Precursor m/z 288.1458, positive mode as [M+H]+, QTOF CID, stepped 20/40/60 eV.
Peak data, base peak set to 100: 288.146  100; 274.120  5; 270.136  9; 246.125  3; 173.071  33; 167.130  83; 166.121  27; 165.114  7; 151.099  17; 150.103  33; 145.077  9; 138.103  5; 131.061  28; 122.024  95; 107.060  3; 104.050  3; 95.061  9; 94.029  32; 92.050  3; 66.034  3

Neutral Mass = 287.1382
Neutral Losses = H2O (water) to 270.136
Formula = C14H17N5O2
Groups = amide; pyridine; pyrimidine
Smiles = c1(C(=O)NCc2cc(C)nc(N(C)C)n2)ccc(O)nc1
